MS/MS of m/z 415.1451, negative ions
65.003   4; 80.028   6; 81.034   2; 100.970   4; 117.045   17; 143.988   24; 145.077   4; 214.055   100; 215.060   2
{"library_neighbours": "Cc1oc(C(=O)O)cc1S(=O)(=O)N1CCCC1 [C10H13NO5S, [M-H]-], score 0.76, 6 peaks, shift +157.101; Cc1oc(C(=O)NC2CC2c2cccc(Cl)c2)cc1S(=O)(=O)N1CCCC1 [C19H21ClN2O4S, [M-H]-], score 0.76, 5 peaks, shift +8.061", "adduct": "[M-H]-", "candidate_formulas": "C19H32Cl2F2OS (+1.1 ppm), C20H24N4O4S (+1.3 ppm), C15H28O13 (-1.5 ppm), C18H29N2O5PS (-2.7 ppm); 171 CHNOPSFCl formulas within 10 ppm", "formula": "C20H24N4O4S", "fragments": "214.055 C9H12NO3S-, 145.077 C9H9N2-, 117.045 C7H5N2-, 100.970 C3HO2S-", "name": "N-[(1-ethyl-1H-1,3-benzodiazol-2-yl)methyl]-5-methyl-4-(pyrrolidine-1-sulfonyl)furan-2-carboxamide", "smiles": "CCn1c(CNC(=O)c2cc(S(=O)(=O)N3CCCC3)c(C)o2)nc2ccccc21", "instrument": "Bruker timsTOF Pro 2", "collision_energy": "40 eV", "ccs": "204.3"}
